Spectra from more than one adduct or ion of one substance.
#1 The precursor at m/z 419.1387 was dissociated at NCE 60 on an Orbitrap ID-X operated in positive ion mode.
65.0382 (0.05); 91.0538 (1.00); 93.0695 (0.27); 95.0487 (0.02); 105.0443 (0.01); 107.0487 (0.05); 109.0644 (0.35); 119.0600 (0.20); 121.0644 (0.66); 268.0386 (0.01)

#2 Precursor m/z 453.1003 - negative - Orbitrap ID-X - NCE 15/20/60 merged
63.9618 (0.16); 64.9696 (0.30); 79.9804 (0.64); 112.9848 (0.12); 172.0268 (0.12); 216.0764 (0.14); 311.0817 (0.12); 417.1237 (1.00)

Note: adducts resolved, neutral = 418.1314 from 419.1387 as [M+H]+, 418.1309 from 453.1003 as [M+Cl]-.
Question: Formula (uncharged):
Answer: C19H22N4O5S
Question: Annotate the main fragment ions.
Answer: from the [M+H]+ precursor, 121.0644 C8H9O+, 119.0600 C7H7N2+, 109.0644 C7H9O+, 93.0695 C7H9+, 91.0538 C7H7+
Question: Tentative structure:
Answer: COc1ccccc1CNS(=O)(=O)c1cc(-c2[nH]ncc2C(=O)N(C)C)oc1C
Question: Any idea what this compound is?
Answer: 5-(4-{[(2-METHOXYPHENYL)METHYL]SULFAMOYL}-5-METHYLFURAN-2-YL)-N,N-DIMETHYL-1H-PYRAZOLE-4-CARBOXAMIDE
